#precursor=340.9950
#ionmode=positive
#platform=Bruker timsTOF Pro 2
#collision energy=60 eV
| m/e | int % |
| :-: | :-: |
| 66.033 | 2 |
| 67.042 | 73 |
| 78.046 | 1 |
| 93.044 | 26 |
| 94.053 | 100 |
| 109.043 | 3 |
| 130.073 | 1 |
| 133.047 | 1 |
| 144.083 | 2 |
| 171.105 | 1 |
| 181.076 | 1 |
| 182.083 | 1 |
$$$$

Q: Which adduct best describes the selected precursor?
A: [M+H]+
Q: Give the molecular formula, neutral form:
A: C13H13BrN2O2S
Q: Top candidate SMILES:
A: Cc1cc(C)c(S(=O)(=O)Nc2cccnc2)cc1Br
Q: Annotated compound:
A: 5-bromo-2,4-dimethyl-N-(pyridin-3-yl)benzene-1-sulfonamide
